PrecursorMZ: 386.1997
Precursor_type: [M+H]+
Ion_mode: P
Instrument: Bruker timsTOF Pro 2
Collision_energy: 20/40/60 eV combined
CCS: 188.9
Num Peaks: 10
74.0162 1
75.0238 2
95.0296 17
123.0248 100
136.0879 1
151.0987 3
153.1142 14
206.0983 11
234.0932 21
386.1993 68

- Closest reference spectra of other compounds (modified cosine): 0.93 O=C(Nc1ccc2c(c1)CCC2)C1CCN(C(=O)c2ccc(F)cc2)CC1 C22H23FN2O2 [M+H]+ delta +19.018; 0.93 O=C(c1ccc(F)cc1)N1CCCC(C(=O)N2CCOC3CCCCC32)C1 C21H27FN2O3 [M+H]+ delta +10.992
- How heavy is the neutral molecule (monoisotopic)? 385.1914
- Formulas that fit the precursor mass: C20H24FN5O2 (+2.6 ppm), C15H25ClFN9 (+4.9 ppm), C19H28FNO6 (+6.1 ppm), C13H29F2N7S2 (+7.9 ppm); 58 CHNOPSFCl formulas within 10 ppm
- MolecularFormula: C20H24FN5O2
- Identify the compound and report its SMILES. O=C(c1ccc(F)cc1)N1CCCC(C(=O)N2CCC(c3nnc[nH]3)CC2)C1
